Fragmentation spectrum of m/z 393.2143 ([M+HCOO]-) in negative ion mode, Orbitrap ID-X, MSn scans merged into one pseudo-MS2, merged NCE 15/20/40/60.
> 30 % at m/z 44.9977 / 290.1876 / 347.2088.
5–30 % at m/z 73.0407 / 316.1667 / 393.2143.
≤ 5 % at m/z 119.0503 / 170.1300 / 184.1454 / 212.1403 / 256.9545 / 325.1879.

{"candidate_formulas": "C18H28N4O3 (-0.1 ppm), C16H30F2N4S (+0.5 ppm), C17H32O7 (+3.7 ppm), C18H31ClF2N2 (+4.9 ppm); 12 CHNOPSFCl formulas within 5 ppm", "formula": "C18H28N4O3", "precursor_ion": "C19H29N4O5-", "smiles": "CNC(=O)NCC(=O)NCC1CCN(CC(O)c2ccccc2)CC1"}
